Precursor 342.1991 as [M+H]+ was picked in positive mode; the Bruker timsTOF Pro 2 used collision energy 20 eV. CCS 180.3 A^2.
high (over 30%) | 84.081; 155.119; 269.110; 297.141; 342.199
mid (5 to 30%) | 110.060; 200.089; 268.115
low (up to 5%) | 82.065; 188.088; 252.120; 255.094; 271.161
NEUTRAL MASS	341.1915
FORMULA	C17H25F2N3O2
RDBE	6
SMILES	CCNC(=O)N1CCC(Nc2ccc(C)c(OCC(F)F)c2)CC1
NAME	4-{[3-(2,2-difluoroethoxy)-4-methylphenyl]amino}-N-ethylpiperidine-1-carboxamide
